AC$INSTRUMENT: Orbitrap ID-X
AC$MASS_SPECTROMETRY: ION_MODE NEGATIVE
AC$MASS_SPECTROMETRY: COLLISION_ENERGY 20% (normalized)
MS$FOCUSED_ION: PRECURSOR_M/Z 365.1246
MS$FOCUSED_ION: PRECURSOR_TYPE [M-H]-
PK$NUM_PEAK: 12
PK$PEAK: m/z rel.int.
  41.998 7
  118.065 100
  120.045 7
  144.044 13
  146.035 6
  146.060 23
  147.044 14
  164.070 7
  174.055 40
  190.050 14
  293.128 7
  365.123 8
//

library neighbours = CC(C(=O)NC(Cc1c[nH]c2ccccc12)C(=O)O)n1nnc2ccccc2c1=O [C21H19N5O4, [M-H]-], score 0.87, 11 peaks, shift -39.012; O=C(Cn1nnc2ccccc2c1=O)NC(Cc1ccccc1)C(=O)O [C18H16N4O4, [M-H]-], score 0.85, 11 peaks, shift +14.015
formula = C19H18N4O4
rdbe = 13
smiles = n1nc2ccccc2c(=O)n1C(C)C(=O)NC(Cc1ccccc1)C(=O)O
